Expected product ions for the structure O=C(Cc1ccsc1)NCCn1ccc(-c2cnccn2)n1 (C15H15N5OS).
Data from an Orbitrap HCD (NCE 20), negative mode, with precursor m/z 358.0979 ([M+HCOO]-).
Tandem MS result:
Tall (30-100%) | 44.998
Medium (5-30%) | 145.051, 312.092
